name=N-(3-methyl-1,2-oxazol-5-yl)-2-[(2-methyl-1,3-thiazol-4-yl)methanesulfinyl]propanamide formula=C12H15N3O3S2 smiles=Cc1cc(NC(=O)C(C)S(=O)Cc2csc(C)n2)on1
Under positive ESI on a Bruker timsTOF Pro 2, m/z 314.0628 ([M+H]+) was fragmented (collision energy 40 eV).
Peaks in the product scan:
113.030:100 (C5H7NS+), 112.022:69 (C5H6NS+), 70.996:12 (C3H3S+), 143.995:6 (C5H6NS2+), 162.004:4 (C5H8NOS2+), 98.048:3 (C4H6N2O+), 102.968:3
